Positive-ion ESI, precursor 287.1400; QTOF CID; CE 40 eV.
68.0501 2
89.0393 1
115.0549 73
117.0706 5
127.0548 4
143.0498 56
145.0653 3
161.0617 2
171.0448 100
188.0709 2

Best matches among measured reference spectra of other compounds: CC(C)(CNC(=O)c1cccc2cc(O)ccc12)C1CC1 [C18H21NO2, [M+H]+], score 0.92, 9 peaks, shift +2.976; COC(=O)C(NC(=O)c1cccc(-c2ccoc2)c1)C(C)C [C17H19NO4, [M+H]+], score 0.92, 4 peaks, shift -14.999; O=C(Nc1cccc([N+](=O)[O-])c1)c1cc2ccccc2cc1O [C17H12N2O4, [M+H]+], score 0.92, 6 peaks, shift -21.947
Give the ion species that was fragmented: [M+H]+
Candidate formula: C16H18N2O3
Loss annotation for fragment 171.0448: C5H12N2O
What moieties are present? amide; methoxy; secondary amine; benzene ring; pyrrolidine; furan
Putative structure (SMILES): COC1CNCC1NC(=O)c1cccc(-c2ccoc2)c1
Annotated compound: 3-(furan-3-yl)-N-(4-methoxypyrrolidin-3-yl)benzamide
